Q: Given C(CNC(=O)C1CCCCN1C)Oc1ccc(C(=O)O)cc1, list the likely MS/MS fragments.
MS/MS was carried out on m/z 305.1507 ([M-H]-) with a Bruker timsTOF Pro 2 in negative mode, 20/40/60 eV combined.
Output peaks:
92.0273|22% C6H4O-;93.0351|81% C6H5O-;137.0243|100% C7H5O3-;305.1512|33% C16H21N2O4-.
Collision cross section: 172.3
